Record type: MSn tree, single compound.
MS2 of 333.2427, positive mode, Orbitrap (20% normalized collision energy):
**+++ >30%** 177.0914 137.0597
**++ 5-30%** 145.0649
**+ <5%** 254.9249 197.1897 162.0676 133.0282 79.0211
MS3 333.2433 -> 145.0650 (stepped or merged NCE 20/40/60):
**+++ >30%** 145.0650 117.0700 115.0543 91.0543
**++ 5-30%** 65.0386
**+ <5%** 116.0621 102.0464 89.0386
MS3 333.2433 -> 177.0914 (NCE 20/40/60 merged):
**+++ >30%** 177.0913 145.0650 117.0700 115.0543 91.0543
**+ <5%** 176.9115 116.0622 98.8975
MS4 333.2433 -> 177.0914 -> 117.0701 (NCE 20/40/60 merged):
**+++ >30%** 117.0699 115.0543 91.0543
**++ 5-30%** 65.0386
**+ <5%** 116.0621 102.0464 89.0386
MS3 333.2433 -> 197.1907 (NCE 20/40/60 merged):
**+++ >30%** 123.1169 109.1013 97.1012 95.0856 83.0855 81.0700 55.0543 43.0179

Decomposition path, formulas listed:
C21H33O3+ -(C11H24O2)-> C10H9O+
C21H33O3+ -(C10H20O)-> C11H13O2+ -(C2H4O2)-> C9H9+
C21H33O3+ -(C8H8O2)-> C13H25O+
Q: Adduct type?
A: [M+H-H2O]+
Q: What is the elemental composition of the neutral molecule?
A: C21H34O4
Q: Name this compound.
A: 10-Gingerol
Q: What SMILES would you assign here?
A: CCCCCCCCCC(O)CC(=O)CCc1ccc(O)c(OC)c1
Q: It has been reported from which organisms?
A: Zingiber officinale, Zingiber zerumbet
